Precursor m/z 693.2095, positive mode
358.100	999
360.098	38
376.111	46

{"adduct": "[2M+Na]+", "formula": "C16H18FN3O2S", "instrument": "Bruker timsTOF Pro 2", "collision_energy": "20/40/60 eV combined", "ccs": "262.8"}
